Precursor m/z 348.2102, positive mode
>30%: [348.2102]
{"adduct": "[M+H]+", "formula": "C19H29N3OS", "instrument": "Orbitrap ID-X", "collision_energy": "NCE 20"}
